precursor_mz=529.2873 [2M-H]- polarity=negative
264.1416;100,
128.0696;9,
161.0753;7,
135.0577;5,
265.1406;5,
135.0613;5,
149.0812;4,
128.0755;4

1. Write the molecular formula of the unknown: C15H20FNO2
2. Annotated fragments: 161.0753 C11H10F-; 135.0613 C9H8F-
3. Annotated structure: CC1CC(c2ccc(F)cc2)CN1CCCC(=O)O
4. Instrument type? Bruker timsTOF Pro 2
5. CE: 60 eV
